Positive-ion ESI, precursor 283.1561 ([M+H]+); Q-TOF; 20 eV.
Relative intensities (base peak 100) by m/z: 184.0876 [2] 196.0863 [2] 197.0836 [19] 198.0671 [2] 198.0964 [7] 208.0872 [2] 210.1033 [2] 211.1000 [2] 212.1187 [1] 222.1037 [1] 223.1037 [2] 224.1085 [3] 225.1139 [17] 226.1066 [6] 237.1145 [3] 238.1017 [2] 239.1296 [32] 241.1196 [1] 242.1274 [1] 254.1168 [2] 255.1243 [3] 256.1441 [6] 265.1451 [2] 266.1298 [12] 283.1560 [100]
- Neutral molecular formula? C16H18N4O
- Best-matching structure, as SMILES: CC1CN(c2cccc(-n3cccn3)c2C#N)CCCO1
